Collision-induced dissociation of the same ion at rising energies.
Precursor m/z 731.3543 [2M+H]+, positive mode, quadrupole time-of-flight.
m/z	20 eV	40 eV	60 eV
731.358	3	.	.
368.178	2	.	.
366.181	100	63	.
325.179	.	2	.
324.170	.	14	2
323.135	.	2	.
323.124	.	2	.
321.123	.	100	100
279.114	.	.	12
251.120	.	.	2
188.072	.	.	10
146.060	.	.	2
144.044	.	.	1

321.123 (C19H17N2O3+) becomes the base peak at high energy, while 366.181 (C21H24N3O3+) holds that role at low energy.
Question: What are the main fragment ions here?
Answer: 366.181 C21H24N3O3+; 324.170 C19H22N3O2+; 321.123 C19H17N2O3+; 279.114 C17H15N2O2+; 188.072 C11H10NO2+
Question: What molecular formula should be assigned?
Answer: C21H23N3O3
Question: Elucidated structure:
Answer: c1cc(C)c(NC(=O)c2ccc3c(c2)CCN3C(C)=O)cc1C(=O)NCC
